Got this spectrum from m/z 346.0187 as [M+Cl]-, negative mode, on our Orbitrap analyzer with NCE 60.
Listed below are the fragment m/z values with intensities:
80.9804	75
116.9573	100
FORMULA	C13H14ClN3O2S
FRAGMENTS	116.9573 C4H2ClS-; 80.9804 C4HS-
SMILES	O=C(Nc1cnn(CC2CCCO2)c1)c1ccc(Cl)s1
